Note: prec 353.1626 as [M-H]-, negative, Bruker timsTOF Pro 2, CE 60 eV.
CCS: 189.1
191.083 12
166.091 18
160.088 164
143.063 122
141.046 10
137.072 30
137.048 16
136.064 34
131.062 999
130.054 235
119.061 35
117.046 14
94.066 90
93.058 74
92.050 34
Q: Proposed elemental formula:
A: C19H22N4O3
Q: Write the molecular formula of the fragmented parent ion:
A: C19H21N4O3-
Q: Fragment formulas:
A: 160.088 C9H10N3-, 143.063 C9H7N2-, 136.064 C7H8N2O-, 131.062 C8H7N2-, 130.054 C8H6N2-, 119.061 C7H7N2-, 94.066 C6H8N-, 93.058 C6H7N-
Q: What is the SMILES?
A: CCOC(=O)c1c(C)[nH]c(C(=O)NCCc2nc3ccccc3[nH]2)c1C
